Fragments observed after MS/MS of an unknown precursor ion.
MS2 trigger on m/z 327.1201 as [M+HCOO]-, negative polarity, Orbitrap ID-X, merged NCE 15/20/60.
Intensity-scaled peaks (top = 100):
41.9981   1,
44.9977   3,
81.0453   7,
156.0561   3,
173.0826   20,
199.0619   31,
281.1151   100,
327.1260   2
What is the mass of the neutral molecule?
282.1229
MolecularFormula:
C14H14N6O
Which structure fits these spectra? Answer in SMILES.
Cc1nc(-c2cccc(NC(=O)c3cnn(C)c3)c2)n[nH]1
